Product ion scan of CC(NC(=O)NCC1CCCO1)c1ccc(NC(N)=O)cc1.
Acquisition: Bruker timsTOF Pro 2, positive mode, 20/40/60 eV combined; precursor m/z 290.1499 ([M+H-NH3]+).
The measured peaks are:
80.0496 118, 82.0652 122, 94.0653 57, 95.0857 44, 108.0446 141, 110.0605 64, 110.0968 50, 136.0395 999, 138.0915 485, 153.0657 92, 272.1400 667, 290.1509 118
